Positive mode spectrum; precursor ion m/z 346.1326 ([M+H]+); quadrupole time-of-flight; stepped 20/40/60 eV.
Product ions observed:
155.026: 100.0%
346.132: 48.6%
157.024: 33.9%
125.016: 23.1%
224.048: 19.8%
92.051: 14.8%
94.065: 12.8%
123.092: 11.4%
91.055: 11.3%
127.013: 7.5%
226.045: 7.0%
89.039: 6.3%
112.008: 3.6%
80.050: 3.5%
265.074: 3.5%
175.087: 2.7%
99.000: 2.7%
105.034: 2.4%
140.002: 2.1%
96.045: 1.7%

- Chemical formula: C18H20ClN3O2
- Proposed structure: COc1ccc(Cl)c(CNC2CC(=O)N(C)C2c2cccnc2)c1
